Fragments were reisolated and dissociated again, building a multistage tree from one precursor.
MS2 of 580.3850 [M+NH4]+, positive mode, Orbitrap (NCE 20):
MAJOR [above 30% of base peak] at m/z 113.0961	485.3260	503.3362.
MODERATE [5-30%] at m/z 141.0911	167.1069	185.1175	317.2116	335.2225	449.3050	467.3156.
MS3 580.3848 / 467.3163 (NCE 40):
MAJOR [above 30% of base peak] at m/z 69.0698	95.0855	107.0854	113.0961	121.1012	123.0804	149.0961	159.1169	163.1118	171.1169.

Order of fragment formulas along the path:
C32H54NO8+, minus C2H11NO4 gives C30H43O4+
formula: C32H50O8
smiles: CC(=O)OC(C)(C)CCC(=O)C(C)(O)C1C(O)CC2(C)C3CC=C4C(CC(O)C(O)C4(C)C)C3(C)C(=O)CC12C
name: Cucurbitacin IIa
